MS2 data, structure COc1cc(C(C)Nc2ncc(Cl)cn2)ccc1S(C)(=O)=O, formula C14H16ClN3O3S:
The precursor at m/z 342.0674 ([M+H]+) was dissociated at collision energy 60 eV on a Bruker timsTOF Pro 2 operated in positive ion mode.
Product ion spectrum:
m/z 75.995 (I 6.5) m/z 77.039 (I 8.7) [C6H5+] m/z 78.046 (I 4.7) [C6H6+] m/z 85.980 (I 8.7) m/z 91.055 (I 51.3) [C7H7+] m/z 103.006 (I 30.8) m/z 103.055 (I 13.4) [C8H7+] m/z 104.062 (I 6.7) [C8H8+] m/z 107.049 (I 8.5) [C7H7O+] m/z 112.991 (I 28.4) [C4H2ClN2+] m/z 119.050 (I 16.2) m/z 121.065 (I 28.5) m/z 130.017 (I 100.0) [C4H5ClN3+] m/z 133.029 (I 11.5) m/z 135.045 (I 22.5) m/z 151.076 (I 5.5)
CCS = 178.1
